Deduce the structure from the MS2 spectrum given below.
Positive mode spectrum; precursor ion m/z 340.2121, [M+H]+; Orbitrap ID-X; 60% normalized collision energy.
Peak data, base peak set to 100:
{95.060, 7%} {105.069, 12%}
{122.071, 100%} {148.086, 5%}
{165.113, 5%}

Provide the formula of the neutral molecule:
C19H25N5O
SMILES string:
Cc1ccccc1CC(C)NC(=O)N1CCN(c2cnccn2)CC1
